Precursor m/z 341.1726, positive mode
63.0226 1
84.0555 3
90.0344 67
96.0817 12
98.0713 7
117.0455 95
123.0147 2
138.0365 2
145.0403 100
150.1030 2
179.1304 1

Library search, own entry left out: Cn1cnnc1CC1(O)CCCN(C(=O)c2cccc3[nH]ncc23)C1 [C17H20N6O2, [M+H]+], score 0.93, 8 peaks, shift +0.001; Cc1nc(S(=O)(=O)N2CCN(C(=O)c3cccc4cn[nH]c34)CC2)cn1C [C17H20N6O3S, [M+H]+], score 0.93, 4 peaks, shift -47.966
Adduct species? [M+H]+
Elemental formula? C17H20N6O2
Write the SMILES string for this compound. Cn1cnnc1CC1(O)CCCN(C(=O)c2cccc3cn[nH]c23)C1
So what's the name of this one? 1-(1H-indazole-7-carbonyl)-3-[(4-methyl-4H-1,2,4-triazol-3-yl)methyl]piperidin-3-ol
Instrument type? Bruker timsTOF Pro 2
Which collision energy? 60 eV
Collision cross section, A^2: 176.6
